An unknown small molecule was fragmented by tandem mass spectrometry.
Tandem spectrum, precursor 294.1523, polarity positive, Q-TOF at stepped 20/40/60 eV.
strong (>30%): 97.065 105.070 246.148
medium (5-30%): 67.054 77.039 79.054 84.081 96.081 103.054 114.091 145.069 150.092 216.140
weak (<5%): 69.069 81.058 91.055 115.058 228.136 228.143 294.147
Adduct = [M+H]+
Neutral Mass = 293.1449
Precursor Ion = C16H24NO2S+
Fragments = 246.148 C15H20NO2+, 145.069 C7H13OS+, 114.091 C6H12NO+, 105.070 C8H9+, 97.065 C6H9O+
Neutral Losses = CH4S (methanethiol) to 246.148
Formula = C16H23NO2S
Smiles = CSC1(CNC(=O)Cc2cccc(C)c2)CCOCC1
